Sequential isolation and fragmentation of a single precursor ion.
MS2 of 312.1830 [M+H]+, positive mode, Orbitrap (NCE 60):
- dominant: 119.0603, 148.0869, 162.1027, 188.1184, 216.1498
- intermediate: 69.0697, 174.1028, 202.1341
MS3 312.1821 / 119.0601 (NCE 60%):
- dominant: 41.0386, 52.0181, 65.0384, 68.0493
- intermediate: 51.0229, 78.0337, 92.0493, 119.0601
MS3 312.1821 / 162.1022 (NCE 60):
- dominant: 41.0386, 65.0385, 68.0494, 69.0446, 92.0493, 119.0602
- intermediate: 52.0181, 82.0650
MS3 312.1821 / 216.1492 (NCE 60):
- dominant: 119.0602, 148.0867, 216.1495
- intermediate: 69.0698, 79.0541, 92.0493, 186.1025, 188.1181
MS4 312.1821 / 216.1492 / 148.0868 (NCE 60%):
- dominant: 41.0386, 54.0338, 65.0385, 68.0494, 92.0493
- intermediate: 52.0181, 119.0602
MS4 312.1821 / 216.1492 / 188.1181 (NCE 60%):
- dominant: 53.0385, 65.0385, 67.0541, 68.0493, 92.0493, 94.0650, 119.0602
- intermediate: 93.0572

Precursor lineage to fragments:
C17H22N5O+, minus C10H15N3O gives C7H7N2+
C17H22N5O+, minus C8H10N2O gives C9H12N3+
C17H22N5O+, minus C4H4N2O gives C13H18N3+, minus C5H8 gives C8H10N3+
C17H22N5O+, minus C4H4N2O gives C13H18N3+, minus C2H4 gives C11H14N3+
Question: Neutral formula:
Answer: C17H21N5O
Question: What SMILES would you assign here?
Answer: c1cnc(OCC2CCN(c3ccnc(C4CC4)n3)CC2)cn1
